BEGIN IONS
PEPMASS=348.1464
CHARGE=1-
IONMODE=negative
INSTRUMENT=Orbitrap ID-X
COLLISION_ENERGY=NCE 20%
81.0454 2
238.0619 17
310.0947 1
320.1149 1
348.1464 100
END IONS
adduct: [M-H]-
formula: C19H19N5O2
precursor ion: C19H18N5O2-
groups: amide, benzene ring, pyridine, pyrazole
smiles: n1(CC)nc(C)cc1C(=O)Nc1cccc(C(=O)Nc2ccccn2)c1
